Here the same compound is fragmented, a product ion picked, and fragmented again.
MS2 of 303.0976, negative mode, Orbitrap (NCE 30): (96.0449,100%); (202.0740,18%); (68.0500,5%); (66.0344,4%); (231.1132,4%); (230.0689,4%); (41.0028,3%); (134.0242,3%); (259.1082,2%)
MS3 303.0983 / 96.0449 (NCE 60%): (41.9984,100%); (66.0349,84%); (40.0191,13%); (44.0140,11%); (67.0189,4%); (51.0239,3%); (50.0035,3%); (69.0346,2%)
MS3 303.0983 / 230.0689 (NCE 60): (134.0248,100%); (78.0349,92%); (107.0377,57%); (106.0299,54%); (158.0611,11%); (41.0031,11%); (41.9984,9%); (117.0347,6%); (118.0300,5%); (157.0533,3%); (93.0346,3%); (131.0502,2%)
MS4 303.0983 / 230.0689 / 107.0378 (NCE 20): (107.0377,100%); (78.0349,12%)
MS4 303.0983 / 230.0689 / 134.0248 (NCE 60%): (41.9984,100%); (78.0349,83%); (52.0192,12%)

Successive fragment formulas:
C15H15N2O5-, minus C10H9NO4 gives C5H6NO-
C15H15N2O5-, minus C3H5O2 gives C12H10N2O3-, minus C6H5NO2 gives C6H5NO-
C15H15N2O5-, minus C3H5O2 gives C12H10N2O3-, minus C5H6NO gives C7H4NO2-
Question: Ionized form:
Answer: [M-H]-
Question: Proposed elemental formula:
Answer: C15H16N2O5
Question: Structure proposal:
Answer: CCOc1ccc(NC(=O)CCc2ocnc2C(=O)O)cc1
